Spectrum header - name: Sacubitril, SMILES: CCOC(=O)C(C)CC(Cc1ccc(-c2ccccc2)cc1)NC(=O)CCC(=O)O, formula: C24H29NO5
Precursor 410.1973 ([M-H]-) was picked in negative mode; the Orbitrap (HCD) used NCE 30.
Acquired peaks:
99.0082	100	C4H3O3-
167.0858	61
98.0242	43	C4H4NO2-
264.1385	4	C18H18NO-
55.0184	4	C3H3O-
116.0347	3	C4H6NO3-
96.0449	2	C5H6NO-
302.1541	2	C21H20NO-
